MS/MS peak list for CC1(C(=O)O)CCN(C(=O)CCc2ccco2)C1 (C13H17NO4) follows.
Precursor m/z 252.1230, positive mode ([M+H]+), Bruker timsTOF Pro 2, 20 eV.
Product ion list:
> 30 %: 130.087 [C6H12NO2+] 252.124 [C13H18NO4+]
5–30 %: 81.035 [C5H5O+] 84.082 [C5H10N+] 112.077 [C6H10NO+] 206.118 [C12H16NO2+]
Ion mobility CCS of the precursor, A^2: 154.2
